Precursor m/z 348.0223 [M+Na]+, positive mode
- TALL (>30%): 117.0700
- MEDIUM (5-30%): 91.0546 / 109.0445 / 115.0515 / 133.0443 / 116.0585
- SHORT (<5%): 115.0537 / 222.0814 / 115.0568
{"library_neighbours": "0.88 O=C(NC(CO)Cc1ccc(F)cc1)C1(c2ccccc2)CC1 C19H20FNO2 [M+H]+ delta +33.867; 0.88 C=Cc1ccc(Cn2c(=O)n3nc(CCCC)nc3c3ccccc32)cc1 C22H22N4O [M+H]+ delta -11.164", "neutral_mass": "325.0340", "formula": "C15H13ClFNO2S", "diagnostic_ions": "109.0445 = fluorobenzyl, 91.0546 = benzyl/tropylium", "smiles": "O=S(=O)(NC1CCc2ccccc21)c1ccc(Cl)cc1F", "instrument": "Bruker timsTOF Pro 2", "collision_energy": "60 eV", "ccs": "172.9"}
